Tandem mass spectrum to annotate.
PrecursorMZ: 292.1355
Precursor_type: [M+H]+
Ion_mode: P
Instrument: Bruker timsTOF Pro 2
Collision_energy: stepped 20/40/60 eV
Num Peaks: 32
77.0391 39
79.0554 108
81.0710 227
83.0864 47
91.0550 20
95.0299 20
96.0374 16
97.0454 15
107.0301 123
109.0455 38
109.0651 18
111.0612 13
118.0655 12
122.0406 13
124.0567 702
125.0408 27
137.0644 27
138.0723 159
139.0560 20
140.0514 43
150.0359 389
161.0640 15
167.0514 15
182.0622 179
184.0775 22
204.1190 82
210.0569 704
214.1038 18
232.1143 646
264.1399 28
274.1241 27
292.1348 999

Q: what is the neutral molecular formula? C16H18FNO3. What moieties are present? ester, amide, methoxy, benzene ring, aryl fluoride. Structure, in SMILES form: COC(=O)Cc1ccc(NC(=O)C2CC=CCC2)cc1F. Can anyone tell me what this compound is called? methyl 2-[4-(cyclohex-3-ene-1-amido)-2-fluorophenyl]acetate.
